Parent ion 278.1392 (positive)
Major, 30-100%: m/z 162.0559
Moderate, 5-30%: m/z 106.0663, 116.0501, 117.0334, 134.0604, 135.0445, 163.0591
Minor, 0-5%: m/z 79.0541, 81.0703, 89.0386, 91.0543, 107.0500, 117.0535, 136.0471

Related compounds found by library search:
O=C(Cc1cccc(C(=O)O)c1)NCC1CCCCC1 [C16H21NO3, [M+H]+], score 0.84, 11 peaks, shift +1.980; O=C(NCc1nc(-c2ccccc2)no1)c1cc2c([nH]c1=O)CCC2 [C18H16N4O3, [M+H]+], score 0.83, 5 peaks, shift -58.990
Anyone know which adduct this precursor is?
[M+H]+
Exact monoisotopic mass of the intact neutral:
277.1314
Which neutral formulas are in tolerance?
C15H19NO4 (+1.9 ppm), C13H21F2NOS (+2.6 ppm), C13H24FNS2 (-5.4 ppm), C13H16FN5O (-7.1 ppm); 15 CHNOPSFCl formulas within 10 ppm
Which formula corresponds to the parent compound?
C15H19NO4
Structurally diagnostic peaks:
91.0543 = benzyl/tropylium
Rings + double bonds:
7
What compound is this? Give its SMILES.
CC1(NC(=O)Cc2cccc(C(=O)O)c2)CCOCC1
Instrument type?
Bruker timsTOF Pro 2
Which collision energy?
40 eV
CCS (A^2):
162.8
